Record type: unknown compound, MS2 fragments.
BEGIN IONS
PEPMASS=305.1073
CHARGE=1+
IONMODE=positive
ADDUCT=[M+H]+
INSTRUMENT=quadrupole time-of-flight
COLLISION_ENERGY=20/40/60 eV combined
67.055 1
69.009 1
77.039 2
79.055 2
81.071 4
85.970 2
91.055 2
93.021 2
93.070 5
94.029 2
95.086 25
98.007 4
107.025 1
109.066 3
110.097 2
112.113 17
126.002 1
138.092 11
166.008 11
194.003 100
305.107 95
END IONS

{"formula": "C14H16N4O2S", "smiles": "O=C(Nc1nnc(-c2ccco2)s1)N1CCC2(CCC2)C1"}
